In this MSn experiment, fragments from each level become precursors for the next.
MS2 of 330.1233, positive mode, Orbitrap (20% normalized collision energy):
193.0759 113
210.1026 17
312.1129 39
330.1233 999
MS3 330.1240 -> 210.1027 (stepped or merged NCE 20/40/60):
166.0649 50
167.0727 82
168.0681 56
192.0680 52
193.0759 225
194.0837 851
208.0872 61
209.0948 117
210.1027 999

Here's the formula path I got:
C20H16N3O2+ -(C7H4O2)-> C13H12N3+
Question: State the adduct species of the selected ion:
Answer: [M+H]+
Question: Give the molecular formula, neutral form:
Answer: C20H15N3O2
Question: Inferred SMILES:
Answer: n1c2ccccc2c(NNC(=O)c2ccc(O)cc2)c2ccccc12
Question: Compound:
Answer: N'-(acridin-9-yl)-4-hydroxybenzohydrazide
